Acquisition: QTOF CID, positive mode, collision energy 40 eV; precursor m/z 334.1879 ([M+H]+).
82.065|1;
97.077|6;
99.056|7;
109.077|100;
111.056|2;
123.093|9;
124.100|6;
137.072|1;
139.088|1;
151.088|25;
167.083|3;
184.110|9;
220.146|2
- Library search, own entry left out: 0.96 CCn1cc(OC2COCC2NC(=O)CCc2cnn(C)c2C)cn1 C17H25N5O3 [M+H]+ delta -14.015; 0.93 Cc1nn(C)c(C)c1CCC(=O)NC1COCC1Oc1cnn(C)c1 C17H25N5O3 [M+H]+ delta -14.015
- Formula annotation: C16H23N5O3
- Candidate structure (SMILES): Cc1c(CCC(=O)NC2COCC2Oc2cnn(C)c2)cnn1C
- Annotated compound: 3-(1,5-dimethyl-1H-pyrazol-4-yl)-N-[(3S,4S)-4-[(1-methyl-1H-pyrazol-4-yl)oxy]oxolan-3-yl]propanamide
